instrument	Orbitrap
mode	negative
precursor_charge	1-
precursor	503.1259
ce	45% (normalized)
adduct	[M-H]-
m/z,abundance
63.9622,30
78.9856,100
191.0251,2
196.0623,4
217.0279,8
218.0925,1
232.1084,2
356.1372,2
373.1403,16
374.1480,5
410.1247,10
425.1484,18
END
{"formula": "C22H25ClN6O4S", "fragments": "425.1484 C21H22ClN6O2-, 196.0623 C10H6N5-, 78.9856 CH3O2S-, 63.9622 O2S-", "class": "Organoheterocyclic compounds > Oxazinanes > Morpholines", "groups": "methoxy; aniline nitrogen; sulfonamide; benzene ring; morpholine; pyrimidine; aryl chloride", "smiles": "COc1cc(N2CCOCC2)ccc1Nc1ncc(Cl)c(Nc2ccccc2NS(C)(=O)=O)n1"}
